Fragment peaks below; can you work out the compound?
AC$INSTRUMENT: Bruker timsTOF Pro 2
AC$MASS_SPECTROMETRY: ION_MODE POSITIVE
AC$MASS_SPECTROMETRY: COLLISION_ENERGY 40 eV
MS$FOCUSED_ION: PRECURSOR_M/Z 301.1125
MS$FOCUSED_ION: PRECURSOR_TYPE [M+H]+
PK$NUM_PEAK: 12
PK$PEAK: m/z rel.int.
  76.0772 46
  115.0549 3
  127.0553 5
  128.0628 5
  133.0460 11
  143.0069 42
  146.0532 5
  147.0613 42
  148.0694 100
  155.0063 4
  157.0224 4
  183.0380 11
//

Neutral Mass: 300.1041
Precursor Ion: C14H19ClFN2O2+
Formula: C14H18ClFN2O2
Groups: alcohol; urea; benzene ring; aryl fluoride; aryl chloride
Smiles: CN(CCO)C(=O)NC1CC(c2ccc(F)c(Cl)c2)C1
Name: 1-[3-(3-chloro-4-fluorophenyl)cyclobutyl]-3-(2-hydroxyethyl)-3-methylurea
